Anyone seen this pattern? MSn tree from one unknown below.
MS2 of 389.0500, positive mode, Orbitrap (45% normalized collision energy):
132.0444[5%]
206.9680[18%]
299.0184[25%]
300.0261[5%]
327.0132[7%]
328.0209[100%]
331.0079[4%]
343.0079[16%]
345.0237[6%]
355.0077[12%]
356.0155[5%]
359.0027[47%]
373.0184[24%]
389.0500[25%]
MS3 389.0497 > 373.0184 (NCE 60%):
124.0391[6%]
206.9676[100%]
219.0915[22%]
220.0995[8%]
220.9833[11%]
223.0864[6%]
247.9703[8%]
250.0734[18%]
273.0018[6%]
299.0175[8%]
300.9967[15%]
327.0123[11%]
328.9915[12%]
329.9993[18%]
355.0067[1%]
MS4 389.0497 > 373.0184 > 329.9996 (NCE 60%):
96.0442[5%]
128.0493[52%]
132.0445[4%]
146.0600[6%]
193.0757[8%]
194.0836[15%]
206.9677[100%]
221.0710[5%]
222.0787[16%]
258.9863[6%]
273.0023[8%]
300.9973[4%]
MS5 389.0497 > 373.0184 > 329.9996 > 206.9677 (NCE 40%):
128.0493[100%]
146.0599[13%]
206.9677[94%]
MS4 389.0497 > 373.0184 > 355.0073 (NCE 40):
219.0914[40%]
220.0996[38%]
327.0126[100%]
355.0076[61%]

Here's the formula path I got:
C18H18BrN2O3+ -(CH4)-> C17H14BrN2O3+ -(C2H3O)-> C15H11BrN2O2+ -(C6H5NO2)-> C9H6BrN+
C18H18BrN2O3+ -(CH4)-> C17H14BrN2O3+ -(H2O)-> C17H12BrN2O2+
Adduct	[M+H]+
Formula	C18H17BrN2O3
Smiles	COc1cc(Nc2ccnc3ccc(Br)cc23)cc(OC)c1OC
Name	SGC-GAK-1
